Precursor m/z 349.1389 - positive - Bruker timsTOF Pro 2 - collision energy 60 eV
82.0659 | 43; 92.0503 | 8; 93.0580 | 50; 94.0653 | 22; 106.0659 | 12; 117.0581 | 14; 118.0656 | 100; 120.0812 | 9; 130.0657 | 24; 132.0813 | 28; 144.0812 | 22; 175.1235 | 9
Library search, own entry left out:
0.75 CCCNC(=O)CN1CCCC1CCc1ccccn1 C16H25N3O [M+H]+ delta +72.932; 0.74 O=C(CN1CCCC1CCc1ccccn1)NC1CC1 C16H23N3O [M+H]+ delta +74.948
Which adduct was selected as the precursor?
[M+H]+
Exact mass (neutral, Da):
348.1308
Which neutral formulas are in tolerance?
C20H25ClOS (+0.5 ppm), C17H20N2O6 (-1.5 ppm), C18H21FN2O2S (+2.4 ppm), C13H22ClFN6S (+4.9 ppm); 83 CHNOPSFCl formulas within 10 ppm
Predicted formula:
C18H21FN2O2S
Main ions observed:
132.0813 C9H10N+; 130.0657 C9H8N+; 118.0656 C8H8N+; 94.0653 C6H8N+; 82.0659 C5H8N+
double_bond_equivalents:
9
Tentative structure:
Cc1cccc(S(=O)(=O)N2CCC(Cc3cccnc3)CC2)c1F
Best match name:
3-{[1-(2-fluoro-3-methylbenzenesulfonyl)piperidin-4-yl]methyl}pyridine
